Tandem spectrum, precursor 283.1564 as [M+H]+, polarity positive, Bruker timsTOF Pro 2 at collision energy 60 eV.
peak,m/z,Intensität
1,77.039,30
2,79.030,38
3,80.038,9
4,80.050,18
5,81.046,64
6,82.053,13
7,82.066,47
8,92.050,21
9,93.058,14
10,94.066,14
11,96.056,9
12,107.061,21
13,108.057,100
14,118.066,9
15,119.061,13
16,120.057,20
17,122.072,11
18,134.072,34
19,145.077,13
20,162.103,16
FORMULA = C16H18N4O
SMILES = O=C(Nc1ccccc1)C1CCN(c2cnccn2)CC1
